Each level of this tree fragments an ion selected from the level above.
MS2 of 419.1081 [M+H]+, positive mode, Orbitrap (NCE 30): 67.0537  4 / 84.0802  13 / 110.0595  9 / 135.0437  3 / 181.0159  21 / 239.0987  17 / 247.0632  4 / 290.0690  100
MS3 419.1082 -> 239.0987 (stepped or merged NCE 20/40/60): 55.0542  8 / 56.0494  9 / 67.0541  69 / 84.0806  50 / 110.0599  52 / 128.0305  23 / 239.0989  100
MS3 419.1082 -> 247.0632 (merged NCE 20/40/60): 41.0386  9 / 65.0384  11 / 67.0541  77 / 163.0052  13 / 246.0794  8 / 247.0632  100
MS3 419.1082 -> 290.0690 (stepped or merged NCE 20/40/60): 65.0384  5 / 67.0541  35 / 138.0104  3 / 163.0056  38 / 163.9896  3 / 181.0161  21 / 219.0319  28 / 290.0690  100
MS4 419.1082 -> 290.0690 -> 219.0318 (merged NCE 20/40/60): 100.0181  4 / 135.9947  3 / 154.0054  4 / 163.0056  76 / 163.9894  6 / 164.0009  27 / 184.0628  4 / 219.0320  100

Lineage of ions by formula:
C20H18ClF2N4O2+ -(C8H5ClN2O)-> C12H13F2N2O+
C20H18ClF2N4O2+ -(C7H6F2N2O)-> C13H12ClN2O+
C20H18ClF2N4O2+ -(C6H5F2N)-> C14H13ClN3O2+ -(C3H5NO)-> C11H8ClN2O+
formula: C20H17ClF2N4O2
smiles: O=C(Nc1ccc(F)cc1F)N1CCC(n2cnc3cc(Cl)ccc3c2=O)CC1
name: 4-(7-CHLORO-4-OXO-3,4-DIHYDROQUINAZOLIN-3-YL)-N-(2,4-DIFLUOROPHENYL)PIPERIDINE-1-CARBOXAMIDE
